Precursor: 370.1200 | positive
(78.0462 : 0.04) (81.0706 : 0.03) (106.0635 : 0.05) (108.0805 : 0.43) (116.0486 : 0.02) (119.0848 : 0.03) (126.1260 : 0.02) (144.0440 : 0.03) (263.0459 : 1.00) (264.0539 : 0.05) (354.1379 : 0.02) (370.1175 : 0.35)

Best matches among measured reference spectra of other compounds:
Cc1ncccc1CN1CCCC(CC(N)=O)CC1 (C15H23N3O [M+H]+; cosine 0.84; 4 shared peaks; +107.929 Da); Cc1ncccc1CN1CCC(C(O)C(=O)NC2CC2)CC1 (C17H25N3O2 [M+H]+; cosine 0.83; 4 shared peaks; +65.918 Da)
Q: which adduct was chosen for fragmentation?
[M+Na]+
Neutral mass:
347.1304
Formulas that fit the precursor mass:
C17H21N3O3S (+1.2 ppm), C13H20F2N5O2P (-4.3 ppm), C10H24ClFN5O3P (+5.3 ppm), C14H25N3O3S2 (-8.5 ppm); 71 CHNOPSFCl formulas within 10 ppm
Which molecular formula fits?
C17H21N3O3S
Give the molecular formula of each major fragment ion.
263.0459 C10H12N2NaO3S+; 108.0805 C7H10N+; 78.0462 C6H6+
Chemical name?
N-[(1,5-dimethyl-1H-pyrrol-2-yl)methyl]-3-(1,1-dioxo-1lambda6,2-thiazolidin-2-yl)benzamide
Inferred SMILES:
Cc1ccc(CNC(=O)c2cccc(N3CCCS3(=O)=O)c2)n1C
Which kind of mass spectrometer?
Bruker timsTOF Pro 2
Which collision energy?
stepped 20/40/60 eV
CCS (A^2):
190.9
